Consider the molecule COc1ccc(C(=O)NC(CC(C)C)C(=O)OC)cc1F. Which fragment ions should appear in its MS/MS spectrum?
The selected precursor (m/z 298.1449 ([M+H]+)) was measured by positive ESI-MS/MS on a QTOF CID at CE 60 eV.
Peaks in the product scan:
153.036 ... 36
125.041 ... 38
110.017 ... 53
97.045 ... 15
95.030 ... 100
92.027 ... 3
82.022 ... 6
77.039 ... 49
75.023 ... 23
74.016 ... 8
Collision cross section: 168.6
